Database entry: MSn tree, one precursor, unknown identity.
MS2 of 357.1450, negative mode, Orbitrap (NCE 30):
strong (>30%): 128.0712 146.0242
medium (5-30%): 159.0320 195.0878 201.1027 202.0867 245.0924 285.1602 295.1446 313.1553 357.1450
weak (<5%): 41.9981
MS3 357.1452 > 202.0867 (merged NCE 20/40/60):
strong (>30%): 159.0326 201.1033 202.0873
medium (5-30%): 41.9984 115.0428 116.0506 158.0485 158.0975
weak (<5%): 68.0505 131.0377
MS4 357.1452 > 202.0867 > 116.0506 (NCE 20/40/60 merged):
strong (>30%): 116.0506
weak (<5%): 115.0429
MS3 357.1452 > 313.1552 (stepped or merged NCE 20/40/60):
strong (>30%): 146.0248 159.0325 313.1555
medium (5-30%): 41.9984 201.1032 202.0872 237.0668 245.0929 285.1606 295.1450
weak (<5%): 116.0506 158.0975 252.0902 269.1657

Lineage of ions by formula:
C19H21N2O5- -(C7H9NO3)-> C12H12NO2- -(C4H6O2)-> C8H6N-
C19H21N2O5- -(CO2)-> C18H21N2O3-
Precursor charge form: [M-H]-. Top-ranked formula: C19H22N2O5. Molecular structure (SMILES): CC(C)C(C(=O)N1CCC(C)(C(=O)O)C1)N1C(=O)c2ccccc2C1=O.
